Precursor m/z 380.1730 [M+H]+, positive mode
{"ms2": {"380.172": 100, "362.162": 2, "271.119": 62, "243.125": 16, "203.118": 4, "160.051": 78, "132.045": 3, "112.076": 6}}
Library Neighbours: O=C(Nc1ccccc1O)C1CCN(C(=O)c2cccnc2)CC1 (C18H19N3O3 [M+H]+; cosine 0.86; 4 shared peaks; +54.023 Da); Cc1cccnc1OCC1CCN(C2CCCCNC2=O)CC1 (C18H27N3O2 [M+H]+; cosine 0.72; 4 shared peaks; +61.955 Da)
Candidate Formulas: C15H24F3N5OS (+0.9 ppm), C20H21N5O3 (+3.4 ppm), C15H19F2N9O (-6.2 ppm), C17H27F2NO4S (+7.5 ppm); 75 CHNOPSFCl formulas within 10 ppm
Formula: C20H21N5O3
Fragments: 271.119 C14H15N4O2+; 243.125 C13H15N4O+; 203.118 C12H15N2O+; 160.051 C8H6N3O+; 112.076 C6H10NO+
Rdbe: 13
Groups: amide; phenol; benzene ring; piperidine
Smiles: Cn1nnc2cc(C(=O)N3CCC(C(=O)Nc4ccccc4O)CC3)ccc21
Instrument: Bruker timsTOF Pro 2
Collision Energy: 20 eV
Ccs: 188.7
